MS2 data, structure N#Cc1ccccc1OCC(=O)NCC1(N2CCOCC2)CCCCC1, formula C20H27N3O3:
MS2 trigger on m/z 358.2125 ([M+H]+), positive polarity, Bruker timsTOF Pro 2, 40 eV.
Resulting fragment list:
strong (>30%): 88.0756 [C4H10NO+] 95.0856 [C7H11+] 132.0448 [C8H6NO+] 177.0662 [C9H9N2O2+]
medium (5-30%): 120.0448 [C7H6NO+] 189.0664 [C10H9N2O2+] 161.0714 [C9H9N2O+] 70.0652 [C4H8N+]
